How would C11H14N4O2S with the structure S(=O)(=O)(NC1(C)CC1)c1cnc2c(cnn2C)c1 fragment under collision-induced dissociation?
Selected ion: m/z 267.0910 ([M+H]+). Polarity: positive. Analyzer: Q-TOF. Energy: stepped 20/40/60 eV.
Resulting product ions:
strong (>30%): 133.064 267.092
medium (5-30%): 79.042 105.045 132.056 198.033
weak (<5%): 70.066 78.035 146.072 160.088 180.023 186.103 203.130 224.049
Ion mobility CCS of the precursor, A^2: 161.6
